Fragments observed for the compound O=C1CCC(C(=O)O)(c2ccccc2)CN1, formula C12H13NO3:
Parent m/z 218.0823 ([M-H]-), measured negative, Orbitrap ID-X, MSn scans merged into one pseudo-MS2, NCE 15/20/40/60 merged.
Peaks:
41.9982 <100>
131.0865 <69>
154.0672 <3>
174.0921 <13>
